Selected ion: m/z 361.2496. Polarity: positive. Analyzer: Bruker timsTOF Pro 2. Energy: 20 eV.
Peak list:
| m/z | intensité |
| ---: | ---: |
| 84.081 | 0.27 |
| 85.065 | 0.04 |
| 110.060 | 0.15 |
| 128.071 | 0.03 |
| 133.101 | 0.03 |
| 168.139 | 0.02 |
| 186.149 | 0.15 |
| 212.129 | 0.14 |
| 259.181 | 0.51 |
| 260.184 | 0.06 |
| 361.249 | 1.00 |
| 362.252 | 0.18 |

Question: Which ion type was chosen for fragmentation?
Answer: [M+H]+
Question: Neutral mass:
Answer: 360.2413
Question: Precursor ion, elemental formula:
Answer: C21H33N2O3+
Question: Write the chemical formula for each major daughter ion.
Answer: 259.181 C16H23N2O+, 212.129 C11H18NO3+, 186.149 C10H20NO2+, 133.101 C10H13+, 128.071 C6H10NO2+, 110.060 C6H8NO+, 85.065 C5H9O+, 84.081 C5H10N+
Question: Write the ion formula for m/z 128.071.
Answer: C6H10NO2+
Question: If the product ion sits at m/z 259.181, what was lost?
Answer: C5H10O2
Question: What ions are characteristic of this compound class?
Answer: 84.081 = tetrahydropyridinium (piperidine type)
Question: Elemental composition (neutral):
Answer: C21H32N2O3
Question: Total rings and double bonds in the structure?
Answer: 7
Question: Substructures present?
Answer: urea, benzene ring, piperidine
Question: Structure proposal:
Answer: Cc1cccc(C)c1CCNC(=O)N1CCC(OCC2CCCO2)CC1
